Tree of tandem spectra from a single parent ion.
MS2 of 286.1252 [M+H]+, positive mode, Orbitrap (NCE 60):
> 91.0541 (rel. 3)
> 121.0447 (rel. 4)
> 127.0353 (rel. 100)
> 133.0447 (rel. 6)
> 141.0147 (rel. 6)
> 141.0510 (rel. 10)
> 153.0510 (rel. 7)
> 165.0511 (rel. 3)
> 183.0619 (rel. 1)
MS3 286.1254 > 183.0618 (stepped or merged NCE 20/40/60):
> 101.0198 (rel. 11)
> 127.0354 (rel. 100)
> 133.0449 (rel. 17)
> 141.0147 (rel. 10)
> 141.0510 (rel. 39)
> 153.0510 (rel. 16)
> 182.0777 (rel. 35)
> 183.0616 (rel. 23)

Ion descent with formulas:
C14H18F2NO3+ -(C4H9NO2)-> C10H9F2O+
Formula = C14H17F2NO3
Smiles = CCOC(=O)CNC1CCOC1c1ccc(F)c(F)c1
